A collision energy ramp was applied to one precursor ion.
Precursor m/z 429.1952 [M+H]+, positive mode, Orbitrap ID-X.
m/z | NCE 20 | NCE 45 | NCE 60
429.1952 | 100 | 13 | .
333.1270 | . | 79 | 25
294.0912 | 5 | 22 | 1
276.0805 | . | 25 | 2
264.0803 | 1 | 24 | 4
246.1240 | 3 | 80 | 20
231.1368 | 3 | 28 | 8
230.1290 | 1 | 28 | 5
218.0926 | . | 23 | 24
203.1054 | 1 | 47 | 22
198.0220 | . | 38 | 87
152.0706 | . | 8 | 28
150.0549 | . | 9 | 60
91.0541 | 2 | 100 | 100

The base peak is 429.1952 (C22H29N4O3S+) when the collision energy is low and 91.0541 (C7H7+) when it is high.
Formula: C22H28N4O3S
Smiles: CCN(Cc1ccccc1)S(=O)(=O)c1c(C)c(-c2nnc(C3CCC3)o2)n(C)c1C
